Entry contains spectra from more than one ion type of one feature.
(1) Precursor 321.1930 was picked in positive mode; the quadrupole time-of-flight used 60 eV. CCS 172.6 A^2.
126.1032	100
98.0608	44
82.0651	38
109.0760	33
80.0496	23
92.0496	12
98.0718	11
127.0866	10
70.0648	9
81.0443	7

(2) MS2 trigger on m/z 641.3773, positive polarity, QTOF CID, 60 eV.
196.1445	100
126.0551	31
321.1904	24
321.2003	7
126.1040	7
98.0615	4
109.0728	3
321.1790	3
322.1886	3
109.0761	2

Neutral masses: 320.1857 from 321.1930 as [M+H]+; 320.1850 from 641.3773 as [2M+H]+.
1. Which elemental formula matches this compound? C16H24N4O3
2. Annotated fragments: from the [M+H]+ precursor, 126.1032 C6H12N3+; 109.0760 C6H9N2+; 98.0608 C5H8NO+; 82.0651 C5H8N+; 80.0496 C5H6N+
3. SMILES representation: CC(C)c1nc(C2CCN(C(=O)C3CCNC(=O)C3)CC2)no1
